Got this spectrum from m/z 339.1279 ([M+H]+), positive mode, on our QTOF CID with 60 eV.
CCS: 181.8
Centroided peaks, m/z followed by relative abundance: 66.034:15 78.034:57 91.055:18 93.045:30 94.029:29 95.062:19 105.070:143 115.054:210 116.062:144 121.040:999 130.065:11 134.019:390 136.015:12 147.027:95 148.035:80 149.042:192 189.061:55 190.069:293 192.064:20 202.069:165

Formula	C18H18N4OS
Smiles	Cc1sc(CCNC(=O)Nc2cccnc2)nc1-c1ccccc1
Name	3-[2-(5-methyl-4-phenyl-1,3-thiazol-2-yl)ethyl]-1-(pyridin-3-yl)urea
